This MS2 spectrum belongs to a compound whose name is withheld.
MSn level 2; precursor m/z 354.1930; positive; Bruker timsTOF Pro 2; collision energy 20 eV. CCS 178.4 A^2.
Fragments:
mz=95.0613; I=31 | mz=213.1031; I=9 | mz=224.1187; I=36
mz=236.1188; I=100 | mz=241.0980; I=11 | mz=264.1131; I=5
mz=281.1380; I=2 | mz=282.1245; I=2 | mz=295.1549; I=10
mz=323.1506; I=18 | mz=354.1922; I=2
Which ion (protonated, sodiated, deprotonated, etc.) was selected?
[M+H]+
Molecular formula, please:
C19H23N5O2
Please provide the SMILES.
CC(=O)NC(Cc1c[nH]c2ccccc12)C(=O)N(C)Cc1cnn(C)c1
